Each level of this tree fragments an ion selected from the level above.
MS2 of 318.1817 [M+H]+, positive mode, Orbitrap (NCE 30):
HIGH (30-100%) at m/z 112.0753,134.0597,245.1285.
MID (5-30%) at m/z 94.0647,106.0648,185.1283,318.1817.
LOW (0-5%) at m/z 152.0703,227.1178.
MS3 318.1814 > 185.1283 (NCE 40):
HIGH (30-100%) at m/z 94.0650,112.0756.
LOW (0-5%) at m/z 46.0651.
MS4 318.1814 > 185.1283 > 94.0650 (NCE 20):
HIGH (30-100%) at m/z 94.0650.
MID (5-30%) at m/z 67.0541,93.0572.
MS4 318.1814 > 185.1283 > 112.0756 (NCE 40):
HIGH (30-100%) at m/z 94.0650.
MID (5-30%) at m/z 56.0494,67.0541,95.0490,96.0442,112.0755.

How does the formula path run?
C17H24N3O3+ -(C8H7NO)-> C9H17N2O2+ -(C3H9NO2)-> C6H8N+
C17H24N3O3+ -(C8H7NO)-> C9H17N2O2+ -(C3H7NO)-> C6H10NO+
Q: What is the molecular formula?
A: C17H23N3O3
Q: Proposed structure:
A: c1ncccc1CCC(=O)N1C(C(=O)N(C)C)CC2OCCC21
